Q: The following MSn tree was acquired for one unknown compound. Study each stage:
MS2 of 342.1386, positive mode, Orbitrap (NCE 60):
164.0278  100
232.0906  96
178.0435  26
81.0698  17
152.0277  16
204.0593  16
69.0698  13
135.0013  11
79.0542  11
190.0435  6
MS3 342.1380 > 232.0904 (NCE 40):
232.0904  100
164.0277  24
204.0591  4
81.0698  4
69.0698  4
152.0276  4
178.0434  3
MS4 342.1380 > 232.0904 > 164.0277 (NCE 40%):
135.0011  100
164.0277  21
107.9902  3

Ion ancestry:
C17H20N5OS+ -(C5H6N2O)-> C12H14N3S+ -(C5H8)-> C7H6N3S+
adduct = [M+H]+
formula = C17H19N5OS
smiles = Cc1ccc(OCC2CCN(c3ncnc4sccc34)CC2)nn1
